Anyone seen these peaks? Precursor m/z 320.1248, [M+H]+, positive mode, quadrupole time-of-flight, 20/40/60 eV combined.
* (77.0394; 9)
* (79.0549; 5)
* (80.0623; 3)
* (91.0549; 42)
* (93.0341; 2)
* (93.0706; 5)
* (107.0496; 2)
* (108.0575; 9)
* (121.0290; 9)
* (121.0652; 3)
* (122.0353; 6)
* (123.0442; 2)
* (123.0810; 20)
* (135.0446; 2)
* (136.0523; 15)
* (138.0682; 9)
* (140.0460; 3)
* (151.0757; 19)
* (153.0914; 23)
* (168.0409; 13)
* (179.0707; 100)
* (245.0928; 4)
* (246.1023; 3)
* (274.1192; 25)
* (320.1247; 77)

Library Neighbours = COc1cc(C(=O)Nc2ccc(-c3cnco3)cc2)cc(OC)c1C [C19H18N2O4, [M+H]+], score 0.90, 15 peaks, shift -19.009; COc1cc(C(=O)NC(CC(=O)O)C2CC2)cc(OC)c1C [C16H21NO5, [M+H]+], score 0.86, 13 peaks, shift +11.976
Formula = C15H17N3O5
Diagnostic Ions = 77.0394 = phenyl
Smiles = O(C)c1cc(C(=O)Nc2cnn(CC(=O)O)c2)cc(OC)c1C
